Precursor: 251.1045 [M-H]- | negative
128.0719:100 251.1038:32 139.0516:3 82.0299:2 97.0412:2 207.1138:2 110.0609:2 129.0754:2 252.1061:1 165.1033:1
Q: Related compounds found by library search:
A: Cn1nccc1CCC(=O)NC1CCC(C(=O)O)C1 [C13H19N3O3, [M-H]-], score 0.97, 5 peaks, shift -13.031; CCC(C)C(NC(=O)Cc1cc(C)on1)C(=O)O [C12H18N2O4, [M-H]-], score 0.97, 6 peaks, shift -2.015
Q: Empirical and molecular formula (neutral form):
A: C12H16N2O4
Q: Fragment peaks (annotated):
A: 128.0719 C6H10NO2-
Q: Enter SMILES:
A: Cc1cc(CC(=O)NC2CCC(C(=O)O)C2)no1
Q: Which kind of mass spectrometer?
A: Bruker timsTOF Pro 2
Q: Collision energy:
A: 20/40/60 eV combined
